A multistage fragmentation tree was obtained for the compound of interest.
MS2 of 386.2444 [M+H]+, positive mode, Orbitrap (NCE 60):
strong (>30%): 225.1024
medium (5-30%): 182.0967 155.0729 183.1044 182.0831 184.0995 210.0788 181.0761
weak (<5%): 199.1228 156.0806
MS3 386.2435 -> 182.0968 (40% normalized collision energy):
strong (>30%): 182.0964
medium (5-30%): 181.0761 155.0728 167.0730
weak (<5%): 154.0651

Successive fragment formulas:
C22H32N3O3+ -(C9H20N2O3)-> C13H12N+
Formula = C22H31N3O3
Name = 3-(1,4-dihydroxy-5,5-dimethylhexan-2-yl)-1-{1-[4-(pyridin-4-yl)phenyl]ethyl}urea
Smiles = c1cc(-c2ccncc2)ccc1C(C)NC(=O)NC(CO)CC(O)C(C)(C)C
